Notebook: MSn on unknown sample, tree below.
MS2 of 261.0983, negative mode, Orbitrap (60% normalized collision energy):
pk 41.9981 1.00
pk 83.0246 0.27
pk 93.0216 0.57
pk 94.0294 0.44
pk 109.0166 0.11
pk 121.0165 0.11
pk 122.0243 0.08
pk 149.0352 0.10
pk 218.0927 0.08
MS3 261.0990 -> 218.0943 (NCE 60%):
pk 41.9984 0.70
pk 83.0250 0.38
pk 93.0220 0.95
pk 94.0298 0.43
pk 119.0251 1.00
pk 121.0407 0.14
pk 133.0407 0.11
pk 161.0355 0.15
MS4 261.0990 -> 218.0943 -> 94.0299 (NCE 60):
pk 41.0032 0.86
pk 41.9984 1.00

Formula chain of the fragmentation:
C12H13N4O3- -(CHNO)-> C11H12N3O2- -(C6H8N2O)-> C5H4NO-
- Precursor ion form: [M-H]-
- Formula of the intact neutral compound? C12H14N4O3
- Connectivity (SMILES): O=C(c1ccc(=O)[nH]c1)N1CCN2C(=O)NCC2C1
- Which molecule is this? 7-(6-hydroxypyridine-3-carbonyl)-octahydroimidazo[1,5-a]pyrazin-3-one
